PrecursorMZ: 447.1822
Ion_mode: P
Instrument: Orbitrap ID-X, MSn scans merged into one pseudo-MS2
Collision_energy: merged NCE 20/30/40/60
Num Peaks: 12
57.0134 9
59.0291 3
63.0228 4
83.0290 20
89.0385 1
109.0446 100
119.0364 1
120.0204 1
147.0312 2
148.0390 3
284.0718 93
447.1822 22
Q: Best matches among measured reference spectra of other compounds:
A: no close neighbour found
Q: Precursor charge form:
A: [M+H]+
Q: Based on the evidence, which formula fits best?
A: C25H23FN4O3
Q: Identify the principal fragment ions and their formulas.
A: 284.0718 C16H11FNO3+, 148.0390 C8H6NO2+, 109.0446 C7H6F+, 63.0228 C5H3+
Q: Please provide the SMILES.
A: c1(F)ccc(CN2C(=O)COc3ccc(C(=O)N4CCN(c5ccccn5)CC4)cc32)cc1
Q: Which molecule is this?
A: 4-[(4-FLUOROPHENYL)METHYL]-6-[4-(PYRIDIN-2-YL)PIPERAZINE-1-CARBONYL]-3,4-DIHYDRO-2H-1,4-BENZOXAZIN-3-ONE
